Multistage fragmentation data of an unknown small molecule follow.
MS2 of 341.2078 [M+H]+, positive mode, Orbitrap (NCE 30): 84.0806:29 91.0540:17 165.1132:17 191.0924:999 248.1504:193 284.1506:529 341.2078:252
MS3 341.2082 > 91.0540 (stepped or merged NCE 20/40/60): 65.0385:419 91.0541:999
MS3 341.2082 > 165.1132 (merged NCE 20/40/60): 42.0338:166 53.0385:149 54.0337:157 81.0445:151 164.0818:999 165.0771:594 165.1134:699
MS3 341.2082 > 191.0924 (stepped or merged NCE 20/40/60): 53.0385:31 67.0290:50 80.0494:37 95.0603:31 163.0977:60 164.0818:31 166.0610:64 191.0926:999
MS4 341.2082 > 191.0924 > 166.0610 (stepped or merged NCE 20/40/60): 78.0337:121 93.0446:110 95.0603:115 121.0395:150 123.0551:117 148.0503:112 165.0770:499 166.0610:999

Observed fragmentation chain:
C18H25N6O+ -(C10H12N2O)-> C8H13N4+
C18H25N6O+ -(C9H14N2)-> C9H11N4O+
formula: C18H24N6O
smiles: Cc1nc(N2CCN(C)CC2)nc(C)c1NC(=O)Nc1ccccc1
